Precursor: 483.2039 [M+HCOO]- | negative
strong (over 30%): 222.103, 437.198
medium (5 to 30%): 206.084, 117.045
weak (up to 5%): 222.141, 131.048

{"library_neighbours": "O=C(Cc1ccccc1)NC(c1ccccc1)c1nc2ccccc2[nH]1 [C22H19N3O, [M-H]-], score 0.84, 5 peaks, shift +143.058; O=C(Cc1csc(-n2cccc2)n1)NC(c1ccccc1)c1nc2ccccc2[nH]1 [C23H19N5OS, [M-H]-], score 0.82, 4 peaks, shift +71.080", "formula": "C27H26N4O2", "groups": "amide; methoxy; benzene ring; indole; imidazole", "smiles": "COCCn1cc(CC(=O)NC(c2ccccc2)c2nc3ccccc3[nH]2)c2ccccc21", "instrument": "Orbitrap ID-X", "collision_energy": "merged NCE 15/20/60"}
